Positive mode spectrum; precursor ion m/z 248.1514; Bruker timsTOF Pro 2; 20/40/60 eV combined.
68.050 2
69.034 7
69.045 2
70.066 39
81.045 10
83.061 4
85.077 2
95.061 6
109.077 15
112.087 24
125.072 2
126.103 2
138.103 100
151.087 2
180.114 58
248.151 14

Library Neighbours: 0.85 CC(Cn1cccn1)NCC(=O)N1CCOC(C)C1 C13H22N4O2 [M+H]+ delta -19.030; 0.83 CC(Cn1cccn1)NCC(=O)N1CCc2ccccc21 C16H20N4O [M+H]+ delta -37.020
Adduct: [M+H]+
Formula: C12H17N5O
Fragments: 180.114 C9H14N3O+, 138.103 C7H12N3+, 112.087 C5H10N3+, 109.077 C6H9N2+, 70.066 C4H8N+
Smiles: c1ccn(CC(C)NCc2noc(C3CC3)n2)n1
